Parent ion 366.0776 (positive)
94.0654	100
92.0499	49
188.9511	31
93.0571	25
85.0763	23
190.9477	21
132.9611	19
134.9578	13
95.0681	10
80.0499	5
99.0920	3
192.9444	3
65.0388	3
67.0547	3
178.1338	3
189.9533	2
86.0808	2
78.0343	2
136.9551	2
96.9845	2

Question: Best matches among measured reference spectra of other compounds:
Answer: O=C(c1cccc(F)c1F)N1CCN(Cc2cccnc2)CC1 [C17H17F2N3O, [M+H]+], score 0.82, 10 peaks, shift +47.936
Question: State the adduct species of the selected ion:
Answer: [M+H]+
Question: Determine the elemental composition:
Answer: C17H17Cl2N3O2
Question: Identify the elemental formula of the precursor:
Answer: C17H18Cl2N3O2+
Question: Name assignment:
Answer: 3,5-dichloro-2-{4-[(pyridin-3-yl)methyl]piperazine-1-carbonyl}phenol
Question: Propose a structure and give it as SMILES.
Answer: O=C(c1c(O)cc(Cl)cc1Cl)N1CCN(Cc2cccnc2)CC1
Question: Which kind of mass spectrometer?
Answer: Bruker timsTOF Pro 2
Question: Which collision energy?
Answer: 60 eV
Question: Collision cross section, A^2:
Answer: 179.9
